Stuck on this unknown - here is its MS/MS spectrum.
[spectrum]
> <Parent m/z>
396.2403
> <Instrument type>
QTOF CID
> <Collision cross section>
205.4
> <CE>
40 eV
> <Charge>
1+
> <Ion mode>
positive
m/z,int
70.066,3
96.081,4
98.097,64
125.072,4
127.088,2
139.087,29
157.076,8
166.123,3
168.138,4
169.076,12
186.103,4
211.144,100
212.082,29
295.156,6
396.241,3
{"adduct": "[M+H]+", "neutral_mass": "395.2321", "precursor_ion": "C22H30N5O2+", "formula": "C22H29N5O2", "rdbe": "11", "groups": "tertiary amine; urea; benzene ring; piperidine; pyrazole", "smiles": "O=C(NC1CCN(CC2CCOC2)CC1)N1Cc2cnn(-c3ccccc3)c2C1"}
